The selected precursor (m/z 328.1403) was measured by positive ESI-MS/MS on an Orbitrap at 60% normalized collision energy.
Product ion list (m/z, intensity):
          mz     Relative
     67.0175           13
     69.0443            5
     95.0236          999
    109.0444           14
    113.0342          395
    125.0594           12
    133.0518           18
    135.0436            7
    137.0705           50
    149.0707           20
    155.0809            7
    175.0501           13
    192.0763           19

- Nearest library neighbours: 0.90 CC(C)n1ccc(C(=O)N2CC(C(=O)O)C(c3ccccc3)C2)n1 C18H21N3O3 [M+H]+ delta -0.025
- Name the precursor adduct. [M+H]+
- Empirical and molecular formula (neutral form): C16H17N5O3
- Major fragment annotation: 137.0705 C7H9N2O+, 95.0236 C4H3N2O+
- Which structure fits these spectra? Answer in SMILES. COc1cccc(-c2nnc(NC(=O)c3ccnn3C(C)C)o2)c1
